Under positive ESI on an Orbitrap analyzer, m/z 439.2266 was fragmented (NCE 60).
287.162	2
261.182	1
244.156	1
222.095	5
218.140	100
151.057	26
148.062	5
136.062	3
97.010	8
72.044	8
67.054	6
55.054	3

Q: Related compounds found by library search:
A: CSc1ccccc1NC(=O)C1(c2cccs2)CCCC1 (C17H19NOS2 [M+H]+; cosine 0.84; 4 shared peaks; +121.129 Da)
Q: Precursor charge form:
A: [M+H]+
Q: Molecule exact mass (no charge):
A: 438.2202
Q: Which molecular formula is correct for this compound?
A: C23H30N6OS
Q: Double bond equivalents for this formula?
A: 12
Q: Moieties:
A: amide; thiophene; pyrazole; pyrimidine
Q: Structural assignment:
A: N(CCn1ncc2c(N3CCCCCC3)ncnc21)C(=O)C1(c2cccs2)CCCC1
